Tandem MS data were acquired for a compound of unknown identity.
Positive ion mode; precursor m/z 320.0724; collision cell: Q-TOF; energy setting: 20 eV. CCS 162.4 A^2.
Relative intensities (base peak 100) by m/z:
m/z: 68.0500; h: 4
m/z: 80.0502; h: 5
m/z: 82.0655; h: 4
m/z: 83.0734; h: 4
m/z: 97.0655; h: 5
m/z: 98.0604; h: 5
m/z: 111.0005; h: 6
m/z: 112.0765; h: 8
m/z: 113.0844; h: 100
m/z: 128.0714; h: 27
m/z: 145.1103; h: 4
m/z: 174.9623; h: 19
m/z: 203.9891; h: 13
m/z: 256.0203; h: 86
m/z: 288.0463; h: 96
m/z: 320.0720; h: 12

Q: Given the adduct [M+H]+, what is the neutral mass? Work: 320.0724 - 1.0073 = 319.0651 Da.
Accurate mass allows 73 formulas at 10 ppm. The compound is C13H18ClNO4S (+1.9 ppm, 5 rings plus double bonds).
Product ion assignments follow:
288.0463 C12H15ClNO3S+, loss of methanol (CH4O)
256.0203 C11H11ClNO2S+, loss of C2H8O2
174.9623 C6H4ClO2S+, loss of C7H15NO2
128.0714 C6H10NO2+, loss of C7H9ClO2S
113.0844 C6H11NO+, loss of C7H8ClO3S
Candidate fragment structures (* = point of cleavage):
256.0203 *CC1CC(*)CN1S(=O)(=O)c1cccc(Cl)c1
174.9623 *S(=O)(=O)c1cccc(Cl)c1
Which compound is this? (2S,4R)-1-(3-chlorobenzenesulfonyl)-4-methoxy-2-(methoxymethyl)pyrrolidine, C13H18ClNO4S, SMILES COCC1CC(OC)CN1S(=O)(=O)c1cccc(Cl)c1.
Isomers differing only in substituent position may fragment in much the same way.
